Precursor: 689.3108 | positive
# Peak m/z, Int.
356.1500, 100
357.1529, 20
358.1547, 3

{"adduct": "[2M+Na]+", "formula": "C16H20FN5O2", "instrument": "Bruker timsTOF Pro 2", "collision_energy": "20 eV", "ccs": "251.0"}
